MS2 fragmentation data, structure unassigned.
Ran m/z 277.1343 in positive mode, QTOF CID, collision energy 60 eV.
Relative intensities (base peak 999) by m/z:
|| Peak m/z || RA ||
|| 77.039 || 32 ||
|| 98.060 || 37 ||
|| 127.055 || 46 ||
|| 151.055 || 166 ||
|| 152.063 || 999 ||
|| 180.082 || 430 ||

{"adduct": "[M+H]+", "neutral_mass": "276.1263", "precursor_ion": "C18H17N2O+", "formula": "C18H16N2O", "groups": "benzene ring, pyrimidine", "smiles": "CCc1cc(=O)[nH]c(-c2ccc(-c3ccccc3)cc2)n1"}
